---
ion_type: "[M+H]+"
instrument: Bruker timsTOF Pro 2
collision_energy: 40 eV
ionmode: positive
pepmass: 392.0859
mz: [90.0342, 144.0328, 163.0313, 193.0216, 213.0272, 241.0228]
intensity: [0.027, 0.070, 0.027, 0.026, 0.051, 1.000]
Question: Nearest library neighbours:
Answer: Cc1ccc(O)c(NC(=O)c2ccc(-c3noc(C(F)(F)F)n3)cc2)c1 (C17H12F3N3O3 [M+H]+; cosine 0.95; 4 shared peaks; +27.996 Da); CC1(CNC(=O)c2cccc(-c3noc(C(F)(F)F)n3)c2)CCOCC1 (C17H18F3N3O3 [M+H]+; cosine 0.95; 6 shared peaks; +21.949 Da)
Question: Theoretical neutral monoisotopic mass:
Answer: 391.0780
Question: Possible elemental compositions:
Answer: C13H24ClFNO5PS (+0.2 ppm), C18H12F3N3O4 (+1.6 ppm), C14H14FN9S2 (-2.9 ppm), C14H22ClF3NO2PS (+9.4 ppm); 173 CHNOPSFCl formulas within 10 ppm
Question: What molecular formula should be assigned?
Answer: C18H12F3N3O4
Question: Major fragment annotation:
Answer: 241.0228 C10H4F3N2O2+, 213.0272 C9H4F3N2O+
Question: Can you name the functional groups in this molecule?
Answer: amide, benzene ring, trifluoromethyl
Question: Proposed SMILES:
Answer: O=C(Nc1cccc2c1OCCO2)c1ccc(-c2noc(C(F)(F)F)n2)cc1
